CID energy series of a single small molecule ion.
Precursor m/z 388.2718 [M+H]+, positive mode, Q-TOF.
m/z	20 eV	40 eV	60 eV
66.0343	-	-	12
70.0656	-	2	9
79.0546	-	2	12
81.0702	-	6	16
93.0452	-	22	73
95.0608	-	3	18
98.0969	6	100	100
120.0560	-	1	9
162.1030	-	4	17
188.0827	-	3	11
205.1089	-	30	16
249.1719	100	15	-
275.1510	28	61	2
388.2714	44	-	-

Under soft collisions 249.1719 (C13H21N4O+) leads; under hard collisions 98.0969 (C6H12N+) leads.
- Give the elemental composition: C21H33N5O2
- Identify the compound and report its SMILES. CC(=O)N(Cc1cncnc1)C1CCCN(C(=O)NC2CCC(C)CC2)CC1
- What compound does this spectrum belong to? 4-{N-[(pyrimidin-5-yl)methyl]acetamido}-N-[(1r,4r)-4-methylcyclohexyl]azepane-1-carboxamide
